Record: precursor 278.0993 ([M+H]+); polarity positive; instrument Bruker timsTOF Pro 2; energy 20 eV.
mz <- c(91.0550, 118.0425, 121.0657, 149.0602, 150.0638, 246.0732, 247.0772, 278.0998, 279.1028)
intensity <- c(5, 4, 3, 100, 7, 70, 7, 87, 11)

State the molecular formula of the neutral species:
C15H13F2NO2
Annotate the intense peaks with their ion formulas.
246.0732 C14H10F2NO+; 149.0602 C9H9O2+
Functional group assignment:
amide, methoxy, benzene ring, aryl fluoride
SMILES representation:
COCc1cccc(C(=O)Nc2ccc(F)c(F)c2)c1
What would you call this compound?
N-(3,4-difluorophenyl)-3-(methoxymethyl)benzamide
